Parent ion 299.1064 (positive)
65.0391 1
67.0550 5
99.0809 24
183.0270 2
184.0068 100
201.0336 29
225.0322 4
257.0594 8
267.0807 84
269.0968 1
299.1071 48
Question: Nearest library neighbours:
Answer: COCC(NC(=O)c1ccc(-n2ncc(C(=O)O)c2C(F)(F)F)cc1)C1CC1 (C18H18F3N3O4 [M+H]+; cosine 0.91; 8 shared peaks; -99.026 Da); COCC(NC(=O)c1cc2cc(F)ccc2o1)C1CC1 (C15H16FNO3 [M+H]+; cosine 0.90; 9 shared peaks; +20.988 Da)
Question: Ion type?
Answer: [M+H]+
Question: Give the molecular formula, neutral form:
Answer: C13H18N2O4S
Question: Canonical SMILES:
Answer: c1cc(S(N)(=O)=O)ccc1C(=O)NC(COC)C1CC1
Question: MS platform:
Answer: Bruker timsTOF Pro 2
Question: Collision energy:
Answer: 20 eV
Question: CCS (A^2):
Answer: 172.6
